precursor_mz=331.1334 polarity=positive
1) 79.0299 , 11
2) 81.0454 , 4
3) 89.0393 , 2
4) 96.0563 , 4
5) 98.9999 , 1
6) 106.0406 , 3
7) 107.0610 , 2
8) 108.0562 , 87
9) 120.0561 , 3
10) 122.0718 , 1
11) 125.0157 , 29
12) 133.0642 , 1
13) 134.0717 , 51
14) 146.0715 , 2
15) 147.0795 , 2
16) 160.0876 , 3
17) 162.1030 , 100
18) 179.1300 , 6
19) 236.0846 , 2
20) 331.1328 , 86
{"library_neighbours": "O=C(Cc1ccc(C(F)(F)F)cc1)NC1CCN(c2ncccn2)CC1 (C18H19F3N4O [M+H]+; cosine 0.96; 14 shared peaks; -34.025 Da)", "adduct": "[M+H]+", "formula": "C17H19ClN4O", "fragments": "162.1030 C9H12N3+; 134.0717 C7H8N3+; 125.0157 C7H6Cl+; 108.0562 C5H6N3+; 79.0299 C4H3N2+", "diagnostic_ions": "125.0157 = chlorobenzyl", "smiles": "O=C(Cc1ccc(Cl)cc1)NC1CCN(c2ncccn2)CC1", "instrument": "Bruker timsTOF Pro 2", "collision_energy": "stepped 20/40/60 eV", "ccs": "174.8"}
